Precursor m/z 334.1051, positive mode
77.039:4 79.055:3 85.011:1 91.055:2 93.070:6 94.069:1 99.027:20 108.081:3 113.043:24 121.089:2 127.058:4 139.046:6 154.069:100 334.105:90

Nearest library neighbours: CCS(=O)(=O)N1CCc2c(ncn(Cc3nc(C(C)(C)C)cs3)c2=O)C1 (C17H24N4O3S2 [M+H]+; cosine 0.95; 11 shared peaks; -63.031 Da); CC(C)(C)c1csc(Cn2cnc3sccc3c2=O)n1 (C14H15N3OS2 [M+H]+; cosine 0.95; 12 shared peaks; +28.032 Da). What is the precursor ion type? [M+H]+. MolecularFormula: C16H19N3OS2. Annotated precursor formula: C16H20N3OS2+. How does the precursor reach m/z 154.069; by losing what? C8H8N2OS. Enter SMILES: CCc1cc2c(=O)n(Cc3nc(C(C)(C)C)cs3)cnc2s1. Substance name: 3-[(4-tert-butyl-1,3-thiazol-2-yl)methyl]-6-ethyl-3H,4H-thieno[2,3-d]pyrimidin-4-one. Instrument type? Bruker timsTOF Pro 2. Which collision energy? stepped 20/40/60 eV. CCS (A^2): 180.1.
